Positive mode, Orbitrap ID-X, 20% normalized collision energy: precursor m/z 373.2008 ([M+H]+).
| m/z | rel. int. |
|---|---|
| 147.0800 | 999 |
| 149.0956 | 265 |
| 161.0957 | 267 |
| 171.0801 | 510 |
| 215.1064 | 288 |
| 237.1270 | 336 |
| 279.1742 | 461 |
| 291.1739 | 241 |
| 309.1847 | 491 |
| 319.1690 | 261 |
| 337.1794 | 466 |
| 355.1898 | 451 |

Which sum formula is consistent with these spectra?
C22H28O5
What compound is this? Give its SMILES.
CC12C=CC(=O)C=C1CCC1C2C(=O)CC2(C)C1CC(C)C2(O)C(=O)CO
Name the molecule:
meprednisone
